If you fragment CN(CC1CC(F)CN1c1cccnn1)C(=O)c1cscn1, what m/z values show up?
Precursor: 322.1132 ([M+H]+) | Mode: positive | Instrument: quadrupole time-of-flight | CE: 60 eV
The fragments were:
#mz	Abund
111.986	100
160.087	50
83.991	19
180.094	13
132.056	9
108.056	9
80.050	9
125.017	9
120.057	7
81.045	5
134.071	5
119.058	5
133.076	4
94.066	3
93.045	3
96.081	2
Ion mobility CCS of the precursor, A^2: 170.3
